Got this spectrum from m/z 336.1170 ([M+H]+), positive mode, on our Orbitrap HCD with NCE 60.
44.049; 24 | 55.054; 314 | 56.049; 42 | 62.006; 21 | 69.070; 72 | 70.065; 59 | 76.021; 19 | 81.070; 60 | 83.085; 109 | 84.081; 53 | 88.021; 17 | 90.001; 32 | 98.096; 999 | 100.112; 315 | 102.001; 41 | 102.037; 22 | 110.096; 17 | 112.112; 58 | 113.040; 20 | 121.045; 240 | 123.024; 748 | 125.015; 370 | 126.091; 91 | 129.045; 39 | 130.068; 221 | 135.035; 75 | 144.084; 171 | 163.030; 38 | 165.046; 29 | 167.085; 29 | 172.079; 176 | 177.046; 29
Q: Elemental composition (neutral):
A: C16H18FN3O2S
Q: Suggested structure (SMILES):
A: CC1CCCCN1C(=O)CSc1nnc(-c2ccc(F)cc2)o1
